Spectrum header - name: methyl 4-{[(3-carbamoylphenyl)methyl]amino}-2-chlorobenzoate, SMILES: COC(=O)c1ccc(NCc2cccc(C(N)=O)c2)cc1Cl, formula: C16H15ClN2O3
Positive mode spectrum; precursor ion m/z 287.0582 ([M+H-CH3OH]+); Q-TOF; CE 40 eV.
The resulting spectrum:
68.0496 (9), 77.0387 (8), 79.0541 (16), 91.0547 (5), 106.0657 (44), 110.0605 (7), 118.0657 (5), 134.0606 (100)
Ion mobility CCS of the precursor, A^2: 165.4
